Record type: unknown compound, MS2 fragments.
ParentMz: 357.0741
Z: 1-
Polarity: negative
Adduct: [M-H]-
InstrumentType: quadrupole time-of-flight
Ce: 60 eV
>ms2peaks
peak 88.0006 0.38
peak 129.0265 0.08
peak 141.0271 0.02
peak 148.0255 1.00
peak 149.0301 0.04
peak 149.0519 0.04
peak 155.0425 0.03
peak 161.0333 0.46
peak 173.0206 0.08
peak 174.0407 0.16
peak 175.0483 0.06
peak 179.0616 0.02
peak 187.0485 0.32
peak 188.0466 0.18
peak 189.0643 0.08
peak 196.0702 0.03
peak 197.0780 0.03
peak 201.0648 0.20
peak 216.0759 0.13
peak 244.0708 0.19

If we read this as [M-H]-, the neutral should be 357.0741 + 1.0073 = 358.0814 Da.
Of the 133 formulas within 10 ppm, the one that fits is C15H14ClF3N4O (+1.5 ppm, RDBE 9).
Diagnostic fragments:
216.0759 C9H9F3N3-, loss of C6H4ClNO
201.0648 C9H8F3N2-, loss of C6H5ClN2O
189.0643 C8H8F3N2-, loss of C7H5ClN2O
187.0485 C8H6F3N2-, loss of C7H7ClN2O
175.0483 C7H6F3N2-, loss of C8H7ClN2O
174.0407 C7H5F3N2-, loss of C8H8ClN2O
161.0333 C6H4F3N2-, loss of C9H9ClN2O
148.0255 C5H3F3N2-, loss of C10H10ClN2O
129.0265 C5H3F2N2-, loss of C10H10ClFN2O
Matched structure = 3-chloro-4-{3-[5-(trifluoromethyl)-1H-imidazol-2-yl]piperidine-1-carbonyl}pyridine, C15H14ClF3N4O, c1(C(=O)N2CCCC(c3ncc(C(F)(F)F)[nH]3)C2)ccncc1Cl
